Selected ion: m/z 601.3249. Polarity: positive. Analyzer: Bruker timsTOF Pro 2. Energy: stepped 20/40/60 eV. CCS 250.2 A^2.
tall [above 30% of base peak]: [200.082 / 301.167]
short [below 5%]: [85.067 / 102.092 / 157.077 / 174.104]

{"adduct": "[2M+H]+", "formula": "C16H20N4O2", "precursor_ion": "C32H41N8O4+", "smiles": "Cc1nn(-c2ccccc2)cc1NC(=O)NC1CCCOC1"}
